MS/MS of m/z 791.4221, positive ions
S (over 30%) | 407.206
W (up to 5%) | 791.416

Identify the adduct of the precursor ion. [2M+Na]+. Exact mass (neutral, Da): 384.2161. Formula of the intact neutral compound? C21H28N4O3. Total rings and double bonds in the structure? 10. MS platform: Bruker timsTOF Pro 2. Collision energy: 20/40/60 eV combined. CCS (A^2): 277.0.
